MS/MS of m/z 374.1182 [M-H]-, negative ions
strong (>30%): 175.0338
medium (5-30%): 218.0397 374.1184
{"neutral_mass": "375.1253", "candidate_formulas": "C18H21N3O4S (+0.5 ppm), C16H26NO5PS (-3.9 ppm), C12H26ClN3O6S (+6.4 ppm), C14H22F4NO4P (+8.6 ppm), C21H17N3O4 (+9.5 ppm); 101 CHNOPSFCl formulas within 10 ppm", "formula": "C18H21N3O4S", "smiles": "COC(=O)CC1(NC(=O)Nc2ncc(-c3ccccc3)s2)CCOCC1", "name": "methyl 2-(4-{[(5-phenyl-1,3-thiazol-2-yl)carbamoyl]amino}oxan-4-yl)acetate", "instrument": "Bruker timsTOF Pro 2", "collision_energy": "20 eV", "ccs": "193.1"}
